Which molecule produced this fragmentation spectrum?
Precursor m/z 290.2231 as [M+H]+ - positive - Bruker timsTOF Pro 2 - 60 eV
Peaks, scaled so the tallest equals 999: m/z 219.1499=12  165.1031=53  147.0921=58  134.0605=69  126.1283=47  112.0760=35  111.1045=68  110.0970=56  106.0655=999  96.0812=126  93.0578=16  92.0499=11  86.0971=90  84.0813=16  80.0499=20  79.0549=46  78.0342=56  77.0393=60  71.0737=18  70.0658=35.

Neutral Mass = 289.2154
Precursor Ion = C17H28N3O+
Fragments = 147.0921 C9H11N2+, 134.0605 C8H8NO+, 111.1045 C7H13N+, 110.0970 C7H12N+, 106.0655 C7H8N+, 96.0812 C6H10N+, 86.0971 C5H12N+, 77.0393 C6H5+
Formula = C17H27N3O
Rdbe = 6
Groups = amide; tertiary amine; pyridine; pyrrolidine
Name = N-methyl-N-[2-methyl-1-(pyrrolidin-1-yl)propan-2-yl]-3-(pyridin-4-yl)propanamide
Smiles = CN(C(=O)CCc1ccncc1)C(C)(C)CN1CCCC1
